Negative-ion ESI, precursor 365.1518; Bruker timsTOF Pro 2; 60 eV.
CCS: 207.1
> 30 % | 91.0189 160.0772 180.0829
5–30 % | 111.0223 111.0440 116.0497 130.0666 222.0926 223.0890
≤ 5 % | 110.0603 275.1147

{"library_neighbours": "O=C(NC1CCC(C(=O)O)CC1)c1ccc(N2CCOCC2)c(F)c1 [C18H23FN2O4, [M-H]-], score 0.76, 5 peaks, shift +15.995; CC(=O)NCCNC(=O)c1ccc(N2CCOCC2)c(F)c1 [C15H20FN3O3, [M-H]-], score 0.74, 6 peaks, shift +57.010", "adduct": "[M-H]-", "neutral_mass": "366.1591", "formula": "C18H23FN2O5", "smiles": "c1(N2CCOCC2)ccc(C(=O)NC2(CC(=O)O)CCOCC2)cc1F", "name": "2-{4-[3-fluoro-4-(morpholin-4-yl)benzamido]oxan-4-yl}acetic acid"}
